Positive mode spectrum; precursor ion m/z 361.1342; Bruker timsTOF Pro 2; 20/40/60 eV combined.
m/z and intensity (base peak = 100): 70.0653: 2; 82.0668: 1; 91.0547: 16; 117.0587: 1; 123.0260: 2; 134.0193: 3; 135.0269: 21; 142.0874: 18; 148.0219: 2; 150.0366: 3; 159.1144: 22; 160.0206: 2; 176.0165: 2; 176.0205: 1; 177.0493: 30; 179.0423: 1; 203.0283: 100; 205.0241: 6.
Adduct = [M+H]+
Fragments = 203.0283 C10H7N2OS+, 177.0493 C9H9N2S+, 159.1144 C7H15N2O2+, 142.0874 C7H12NO2+
Formula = C17H20N4O3S
Smiles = COC(=O)N1CCC(NC(=O)Nc2nc(-c3ccccc3)cs2)CC1
